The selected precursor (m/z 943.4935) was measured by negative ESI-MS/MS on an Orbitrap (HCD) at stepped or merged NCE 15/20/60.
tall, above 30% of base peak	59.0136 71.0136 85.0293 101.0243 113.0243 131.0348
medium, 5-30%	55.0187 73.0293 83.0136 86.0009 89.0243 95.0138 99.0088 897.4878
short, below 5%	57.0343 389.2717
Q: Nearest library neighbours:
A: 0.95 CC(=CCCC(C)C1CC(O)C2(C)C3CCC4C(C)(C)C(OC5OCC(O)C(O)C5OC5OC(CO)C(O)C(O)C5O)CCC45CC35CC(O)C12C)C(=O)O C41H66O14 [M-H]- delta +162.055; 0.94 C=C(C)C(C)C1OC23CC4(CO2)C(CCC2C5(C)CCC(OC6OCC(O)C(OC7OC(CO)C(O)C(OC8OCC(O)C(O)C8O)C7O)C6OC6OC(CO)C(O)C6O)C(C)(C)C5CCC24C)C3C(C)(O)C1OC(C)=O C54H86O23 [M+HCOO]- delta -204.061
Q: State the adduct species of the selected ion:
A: [M+HCOO]-
Q: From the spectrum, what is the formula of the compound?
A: C46H74O17
Q: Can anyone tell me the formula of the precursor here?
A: C47H75O19-
Q: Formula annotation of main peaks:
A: 131.0348 C5H7O4-, 101.0243 C4H5O3-, 85.0293 C4H5O2-, 71.0136 C3H3O2-, 59.0136 C2H3O2-
Q: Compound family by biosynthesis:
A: Terpenoids > Triterpenoids > Dammarane and Protostane triterpenoids
Q: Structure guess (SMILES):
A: CC(C)=CC1COC23CC4(CO2)C(CCC2C5(C)CCC(OC6OCC(O)C(OC7OC(CO)C(O)C(O)C7O)C6OC6OC(CO)C(O)C6O)C(C)(C)C5CCC24C)C3C1(C)O
Q: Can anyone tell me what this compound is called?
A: Bacopasaponin C
